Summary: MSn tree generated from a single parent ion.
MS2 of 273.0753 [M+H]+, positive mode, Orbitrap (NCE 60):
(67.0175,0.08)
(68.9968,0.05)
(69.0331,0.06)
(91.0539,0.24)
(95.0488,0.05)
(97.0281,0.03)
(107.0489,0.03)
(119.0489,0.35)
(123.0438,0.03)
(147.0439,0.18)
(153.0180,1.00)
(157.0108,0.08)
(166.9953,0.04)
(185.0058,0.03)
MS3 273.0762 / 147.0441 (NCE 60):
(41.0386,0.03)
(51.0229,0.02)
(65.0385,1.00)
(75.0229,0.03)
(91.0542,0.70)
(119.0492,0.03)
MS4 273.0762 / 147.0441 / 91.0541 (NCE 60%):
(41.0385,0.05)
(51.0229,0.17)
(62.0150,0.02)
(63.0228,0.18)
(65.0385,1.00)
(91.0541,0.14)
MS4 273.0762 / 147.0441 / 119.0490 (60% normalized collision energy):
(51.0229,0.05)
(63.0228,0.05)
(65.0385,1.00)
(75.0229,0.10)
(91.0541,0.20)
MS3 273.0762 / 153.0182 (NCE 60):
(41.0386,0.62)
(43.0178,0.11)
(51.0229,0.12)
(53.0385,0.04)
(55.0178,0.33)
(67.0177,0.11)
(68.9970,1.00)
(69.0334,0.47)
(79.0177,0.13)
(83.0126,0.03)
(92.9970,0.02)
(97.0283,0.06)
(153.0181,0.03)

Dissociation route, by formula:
C15H13O5+, minus C6H6O3 gives C9H7O2+, minus C2O2 gives C7H7+
C15H13O5+, minus C6H6O3 gives C9H7O2+, minus CO gives C8H7O+
C15H13O5+, minus C8H8O gives C7H5O4+
- what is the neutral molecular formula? C15H12O5
- What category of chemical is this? Phenylpropanoids and polyketides > Linear 1,3-diarylpropanoids
- Output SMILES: O=C(C=Cc1ccc(O)cc1)c1c(O)cc(O)cc1O
- Assigned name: naringenin chalcone
- Detected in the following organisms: Streptomyces venezuelae, Salvia xalapensis, Salvia leucantha and 10 more
